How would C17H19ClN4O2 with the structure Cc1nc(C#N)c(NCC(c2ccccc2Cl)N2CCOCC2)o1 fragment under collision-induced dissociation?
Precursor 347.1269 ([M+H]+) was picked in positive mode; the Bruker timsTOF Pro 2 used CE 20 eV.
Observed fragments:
strong (>30%): 88.076 [C4H10NO+] 219.032 260.059 [C13H11ClN3O+] 347.127 [C17H20ClN4O2+]
medium (5-30%): 155.060 176.026 [C10H7ClN+] 224.084 [C12H15ClNO+] 267.090
